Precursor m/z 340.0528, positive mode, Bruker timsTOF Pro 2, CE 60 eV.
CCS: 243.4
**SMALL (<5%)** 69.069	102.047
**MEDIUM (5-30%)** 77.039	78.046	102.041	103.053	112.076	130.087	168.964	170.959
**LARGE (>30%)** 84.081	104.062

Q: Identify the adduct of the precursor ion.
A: [M+H]+
Q: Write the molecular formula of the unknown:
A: C15H18BrNO3
Q: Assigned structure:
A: C(Cc1ccccc1Br)C(=O)N1CCCC(C(=O)O)C1
